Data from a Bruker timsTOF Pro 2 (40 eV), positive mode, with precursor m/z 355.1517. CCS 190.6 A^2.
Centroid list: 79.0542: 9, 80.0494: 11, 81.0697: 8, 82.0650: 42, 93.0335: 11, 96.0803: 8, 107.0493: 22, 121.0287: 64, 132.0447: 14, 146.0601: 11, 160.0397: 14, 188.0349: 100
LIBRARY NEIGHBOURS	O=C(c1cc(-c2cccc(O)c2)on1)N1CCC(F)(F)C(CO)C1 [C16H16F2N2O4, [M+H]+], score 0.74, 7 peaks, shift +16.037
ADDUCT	[M+H]+
CANDIDATE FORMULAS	C19H21F3O3 (+0.4 ppm), C17H18N6O3 (+1.1 ppm), C22H20F2O2 (+3.6 ppm); 74 CHNOPSFCl formulas within 10 ppm
FORMULA	C17H18N6O3
SMILES	O=C(c1cc(-c2cccc(O)c2)on1)N1CCC(Cc2nnn[nH]2)CC1
